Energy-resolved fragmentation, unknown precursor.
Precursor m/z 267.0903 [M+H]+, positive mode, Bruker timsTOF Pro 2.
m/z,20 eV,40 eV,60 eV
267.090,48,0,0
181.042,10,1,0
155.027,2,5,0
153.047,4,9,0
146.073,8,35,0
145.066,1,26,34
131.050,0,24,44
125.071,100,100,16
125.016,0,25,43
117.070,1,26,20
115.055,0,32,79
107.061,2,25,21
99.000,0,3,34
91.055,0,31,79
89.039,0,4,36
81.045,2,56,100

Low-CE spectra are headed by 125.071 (C6H9N2O+); high-CE spectra are headed by 81.045 (C4H5N2+).
Identify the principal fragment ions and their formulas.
145.066 C10H9O+; 131.050 C9H7O+; 125.071 C6H9N2O+; 125.016 C7H6Cl+; 117.070 C9H9+; 115.055 C9H7+; 107.061 C6H7N2+; 99.000 C5H4Cl+
Which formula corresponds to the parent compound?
C13H15ClN2O2
Enter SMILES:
Cc1ccc(Cl)c(OCC(O)Cn2cccn2)c1
